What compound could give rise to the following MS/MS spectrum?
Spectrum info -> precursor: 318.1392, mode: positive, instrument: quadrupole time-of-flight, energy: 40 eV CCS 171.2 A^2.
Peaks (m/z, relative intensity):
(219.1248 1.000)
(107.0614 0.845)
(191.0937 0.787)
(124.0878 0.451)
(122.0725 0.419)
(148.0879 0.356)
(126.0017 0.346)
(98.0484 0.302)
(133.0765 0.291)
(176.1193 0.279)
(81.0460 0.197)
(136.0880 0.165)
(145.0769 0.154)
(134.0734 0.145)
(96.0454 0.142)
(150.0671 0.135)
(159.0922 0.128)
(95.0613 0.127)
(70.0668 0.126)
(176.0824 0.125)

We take [M+H]+, so the intact neutral weighs 318.1392 - 1.0073 = 317.1319 Da.
Accurate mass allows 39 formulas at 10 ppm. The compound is C15H19N5OS (+2.8 ppm, 9 rings plus double bonds).
Annotated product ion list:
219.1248 C11H15N4O+, loss of C4H5NS
191.0937 C9H11N4O+, loss of C6H9NS
124.0878 C6H10N3+, loss of C9H10N2OS
122.0725 C6H8N3+, loss of C9H12N2OS
107.0614 C6H7N2+, loss of C9H13N3OS
Best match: CN(Cc1ncccn1)C1CCN(C(=O)Nc2ccsc2)C1 [C15H19N5OS]
WARNING: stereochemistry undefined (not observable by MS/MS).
